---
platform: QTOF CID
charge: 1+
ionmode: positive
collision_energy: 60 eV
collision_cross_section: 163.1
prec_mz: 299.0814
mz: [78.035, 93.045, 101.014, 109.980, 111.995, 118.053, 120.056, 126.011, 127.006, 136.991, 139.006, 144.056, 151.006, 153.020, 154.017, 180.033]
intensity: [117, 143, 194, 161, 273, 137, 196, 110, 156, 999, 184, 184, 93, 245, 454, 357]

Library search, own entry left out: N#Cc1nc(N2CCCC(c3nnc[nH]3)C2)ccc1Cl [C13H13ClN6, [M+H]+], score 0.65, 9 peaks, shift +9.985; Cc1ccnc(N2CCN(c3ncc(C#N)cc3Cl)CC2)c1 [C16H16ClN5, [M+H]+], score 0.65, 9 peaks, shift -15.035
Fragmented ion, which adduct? [M+H]+
Which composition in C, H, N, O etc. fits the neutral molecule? C14H11ClN6
What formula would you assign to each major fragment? 180.033 C8H7ClN3+; 154.017 C6H5ClN3+; 136.991 C6H2ClN2+; 120.056 C6H6N3+; 111.995 C5H3ClN+
Which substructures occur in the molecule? nitrile; pyridine; aryl chloride
Can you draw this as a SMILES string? c1(CN(C)c2ccc(Cl)c(C#N)n2)nnc2ccccn12
